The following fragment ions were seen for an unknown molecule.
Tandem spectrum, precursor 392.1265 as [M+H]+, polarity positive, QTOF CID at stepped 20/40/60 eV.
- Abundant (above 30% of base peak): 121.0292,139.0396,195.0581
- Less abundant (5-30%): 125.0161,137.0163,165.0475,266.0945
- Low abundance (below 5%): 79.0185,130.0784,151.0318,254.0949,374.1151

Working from [M+H]+: M = 392.1265 - 1.0073 = 391.1192 Da.
Mass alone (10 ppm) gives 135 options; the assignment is C20H22ClNO5, error +1.5 ppm, RDBE 10.
Subformula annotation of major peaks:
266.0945 C14H17ClNO2+, loss of C6H6O3
254.0949 C13H17ClNO2+, loss of C7H6O3
195.0581 C11H12ClO+, loss of C9H11NO4
165.0475 C10H10Cl+, loss of C10H13NO5
139.0396 C7H7O3+, loss of C13H16ClNO2
137.0163 C8H6Cl+, loss of C12H17NO5
130.0784 C10H10+, loss of C10H13ClNO5
125.0161 C7H6Cl+, loss of C13H17NO5; chlorobenzyl
121.0292 C7H5O2+, loss of C13H18ClNO3
Q: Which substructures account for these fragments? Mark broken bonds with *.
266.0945 *CN(C)C(=O)C1(c2ccc(Cl)cc2)CCOCC1
254.0949 *N(C)C(=O)C1(c2ccc(Cl)cc2)CCOCC1
195.0581 *C1(c2ccc(Cl)cc2)CCOCC1
139.0396 *Cc1cc(C(=O)O)c(C)o1
Answer: C20H22ClNO5, Cc1oc(CN(C)C(=O)C2(c3ccc(Cl)cc3)CCOCC2)cc1C(=O)O
